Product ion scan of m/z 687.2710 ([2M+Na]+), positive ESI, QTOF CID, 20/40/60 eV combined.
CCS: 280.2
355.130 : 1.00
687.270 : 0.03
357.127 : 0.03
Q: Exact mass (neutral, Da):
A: 332.1404
Q: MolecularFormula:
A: C17H21ClN4O
Q: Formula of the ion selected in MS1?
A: C34H42Cl2N8NaO2+
